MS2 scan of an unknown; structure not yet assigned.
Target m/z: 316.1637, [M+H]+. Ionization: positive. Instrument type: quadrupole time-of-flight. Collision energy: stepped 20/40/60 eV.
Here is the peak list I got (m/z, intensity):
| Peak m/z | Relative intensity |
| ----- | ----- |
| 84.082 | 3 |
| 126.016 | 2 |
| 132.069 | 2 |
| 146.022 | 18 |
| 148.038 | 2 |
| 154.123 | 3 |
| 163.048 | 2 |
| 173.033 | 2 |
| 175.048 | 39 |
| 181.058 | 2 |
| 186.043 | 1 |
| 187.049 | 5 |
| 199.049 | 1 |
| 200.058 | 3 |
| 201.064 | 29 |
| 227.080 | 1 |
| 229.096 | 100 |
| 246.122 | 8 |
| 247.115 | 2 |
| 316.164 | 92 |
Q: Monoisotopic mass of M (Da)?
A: 315.1558
Q: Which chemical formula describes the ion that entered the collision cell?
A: C15H21F3N3O+
Q: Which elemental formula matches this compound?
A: C15H20F3N3O
Q: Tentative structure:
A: CCCC(=O)NC1CCCN(c2cc(C(F)(F)F)ccn2)C1
